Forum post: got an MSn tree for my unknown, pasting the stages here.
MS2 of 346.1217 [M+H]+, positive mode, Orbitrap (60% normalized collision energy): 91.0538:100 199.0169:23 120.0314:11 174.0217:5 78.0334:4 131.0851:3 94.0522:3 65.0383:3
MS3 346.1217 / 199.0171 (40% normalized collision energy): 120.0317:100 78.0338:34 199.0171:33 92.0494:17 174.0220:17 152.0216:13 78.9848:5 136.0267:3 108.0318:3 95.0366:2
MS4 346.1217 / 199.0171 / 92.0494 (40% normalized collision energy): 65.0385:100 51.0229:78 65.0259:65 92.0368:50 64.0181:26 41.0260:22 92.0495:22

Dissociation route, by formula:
C17H20N3O3S+, minus C10H13N gives C7H7N2O3S+
Q: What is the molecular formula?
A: C17H19N3O3S
Q: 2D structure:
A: CC1(c2ccccc2)CN(C(=O)Nc2ccc(S(C)(=O)=O)cn2)C1
